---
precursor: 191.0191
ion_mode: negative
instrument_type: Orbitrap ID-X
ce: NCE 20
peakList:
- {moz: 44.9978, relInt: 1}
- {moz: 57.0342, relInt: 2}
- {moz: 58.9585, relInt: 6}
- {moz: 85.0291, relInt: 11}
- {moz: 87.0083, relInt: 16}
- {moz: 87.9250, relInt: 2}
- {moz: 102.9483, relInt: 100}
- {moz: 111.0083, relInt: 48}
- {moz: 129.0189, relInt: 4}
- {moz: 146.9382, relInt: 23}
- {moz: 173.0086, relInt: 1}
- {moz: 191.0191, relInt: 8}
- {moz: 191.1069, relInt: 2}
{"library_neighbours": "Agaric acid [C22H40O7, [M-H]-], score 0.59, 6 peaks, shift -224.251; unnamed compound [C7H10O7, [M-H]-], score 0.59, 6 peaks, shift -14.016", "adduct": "[M-H]-", "candidate_formulas": "C5H3F3N4O (+2.5 ppm), C6H8O7 (-3.3 ppm), C7H9FO3S (+3.8 ppm); 4 CHNOPSFCl formulas within 5 ppm", "formula": "C6H8O7", "precursor_ion": "C6H7O7-"}
